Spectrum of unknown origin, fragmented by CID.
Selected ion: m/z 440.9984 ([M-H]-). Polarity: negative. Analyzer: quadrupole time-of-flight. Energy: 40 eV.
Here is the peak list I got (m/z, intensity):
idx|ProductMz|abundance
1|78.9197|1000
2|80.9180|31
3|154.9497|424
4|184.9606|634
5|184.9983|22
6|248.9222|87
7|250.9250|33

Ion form [M-H]-; neutral M computed as 440.9984 + 1.0073 = 442.0057.
The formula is C14H15BrN6O4S (-0.5 ppm, RDBE 10).
Main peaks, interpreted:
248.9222 C7H6BrO3S-, loss of C7H8N6O
184.9606 C7H6BrO-, loss of C7H8N6O3S
154.9497 C6H4Br-, loss of C8H10N6O4S
78.9197 Br-, loss of C14H14N6O4S; bromide
The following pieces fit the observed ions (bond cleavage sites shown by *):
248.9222 *S(=O)(=O)c1cc(Br)ccc1OC
184.9606 *c1cc(Br)ccc1OC
154.9497 *c1ccc(Br)cc1*
Taken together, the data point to COc1ccc(Br)cc1S(=O)(=O)Nc1nnn(Cc2noc(C)n2)c1C (C14H15BrN6O4S).
